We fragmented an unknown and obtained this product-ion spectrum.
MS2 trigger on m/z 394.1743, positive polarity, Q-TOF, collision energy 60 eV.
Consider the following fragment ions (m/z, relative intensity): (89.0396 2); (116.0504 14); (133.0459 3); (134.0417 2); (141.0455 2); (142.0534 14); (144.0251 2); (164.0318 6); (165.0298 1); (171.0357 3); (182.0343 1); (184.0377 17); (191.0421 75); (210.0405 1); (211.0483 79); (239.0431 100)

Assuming [M+H]+, what neutral mass results? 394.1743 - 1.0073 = 393.1670 Da.
Formula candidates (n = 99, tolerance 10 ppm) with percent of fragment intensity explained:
C21H26F2NO2P +0.3 ppm, 100%
C15H20FN9O3 -0.7 ppm, 100%
C20H22F3N3O2 +1.6 ppm, 100%
C16H24N7O3P -2.0 ppm, 100%
C18H19N9O2 +2.2 ppm, 100%
The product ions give C20H22F3N3O2 and C18H19N9O2 the same support; formula: C20H22F3N3O2 (+1.6 ppm, RDBE 10).
Consistent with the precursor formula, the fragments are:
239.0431 C11H6F3N2O+, loss of C9H17NO
211.0483 C10H6F3N2+, loss of C10H17NO2
191.0421 C10H5F2N2+, loss of C10H18FNO2
Record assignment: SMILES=C1(OC2CCN(C(=O)c3ccc(-n4ccc(C(F)(F)F)n4)cc3)CC2)CCC1; formula=C20H22F3N3O2
